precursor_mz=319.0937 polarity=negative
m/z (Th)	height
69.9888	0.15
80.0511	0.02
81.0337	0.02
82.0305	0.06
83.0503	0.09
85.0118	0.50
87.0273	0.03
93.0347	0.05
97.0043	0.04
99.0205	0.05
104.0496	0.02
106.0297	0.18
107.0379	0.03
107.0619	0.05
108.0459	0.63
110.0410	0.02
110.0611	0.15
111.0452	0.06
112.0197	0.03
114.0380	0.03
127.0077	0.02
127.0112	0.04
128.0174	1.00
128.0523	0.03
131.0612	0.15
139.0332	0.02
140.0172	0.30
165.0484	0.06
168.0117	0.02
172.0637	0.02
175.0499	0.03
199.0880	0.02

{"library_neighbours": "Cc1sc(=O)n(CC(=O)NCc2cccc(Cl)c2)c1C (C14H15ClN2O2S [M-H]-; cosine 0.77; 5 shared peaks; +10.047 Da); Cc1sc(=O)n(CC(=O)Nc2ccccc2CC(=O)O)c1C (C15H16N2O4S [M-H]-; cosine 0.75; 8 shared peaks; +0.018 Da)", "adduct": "[M-H]-", "formula": "C13H18F2N2O3S", "fragments": "140.0172 C6H6NOS-; 128.0174 C5H6NOS-; 110.0611 C6H8NO-; 108.0459 C6H6NO-; 83.0503 C5H7O-", "groups": "amide; alcohol; thiazole", "smiles": "O=C(Cn1c(C)c(C)sc1=O)NC1CCCC(F)(F)C1O", "name": "rac-N-[(1R,2S)-3,3-difluoro-2-hydroxycyclohexyl]-2-(4,5-dimethyl-2-oxo-2,3-dihydro-1,3-thiazol-3-yl)acetamide", "instrument": "Bruker timsTOF Pro 2", "collision_energy": "60 eV", "ccs": "167.3"}
